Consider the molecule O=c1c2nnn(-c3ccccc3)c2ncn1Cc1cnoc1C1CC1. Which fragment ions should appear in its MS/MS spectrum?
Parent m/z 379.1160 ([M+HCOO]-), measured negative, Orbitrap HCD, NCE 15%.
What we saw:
# MINOR
107.012
# MODERATE
184.051
# MAJOR
44.998,212.057 [C10H6N5O-]
